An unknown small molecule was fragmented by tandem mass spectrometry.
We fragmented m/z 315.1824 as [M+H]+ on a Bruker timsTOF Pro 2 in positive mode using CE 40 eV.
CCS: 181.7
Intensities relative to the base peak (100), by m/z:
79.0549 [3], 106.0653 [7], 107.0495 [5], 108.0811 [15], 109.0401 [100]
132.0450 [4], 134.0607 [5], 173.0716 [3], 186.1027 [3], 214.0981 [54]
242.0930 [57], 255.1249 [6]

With [M+H]+ as the ion type, we get M = 315.1824 - 1.0073 = 314.1751.
The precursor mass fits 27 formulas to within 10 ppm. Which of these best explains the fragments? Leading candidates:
C14H23FN4O3 -0.9 ppm, 51%
C15H27N2O3P -2.6 ppm, 51%
C17H22N4O2 +2.7 ppm, 100%
C12H23ClN8 +5.4 ppm, 99%
C10H19FN10O +7.6 ppm, 77%
Highest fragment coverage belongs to C17H22N4O2, which deviates by +2.7 ppm and has RDBE 9.
Assigned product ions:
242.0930 C13H12N3O2+, loss of C4H11N
214.0981 C12H12N3O+, loss of C5H11NO
109.0401 C5H5N2O+, loss of C12H18N2O
108.0811 C7H10N+, loss of C10H13N3O2
106.0653 C7H8N+, loss of C10H15N3O2
Which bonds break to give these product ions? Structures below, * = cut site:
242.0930 *C(=O)c1cc(NC(=O)c2cn[nH]c2C)ccc1C
214.0981 *c1cc(NC(=O)c2cn[nH]c2C)ccc1C
109.0401 *C(=O)c1cn[nH]c1C
108.0811 *Nc1ccc(C)c(*)c1
Spectrum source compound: Cc1ccc(NC(=O)c2cn[nH]c2C)cc1C(=O)N(C)C(C)C, C17H22N4O2.
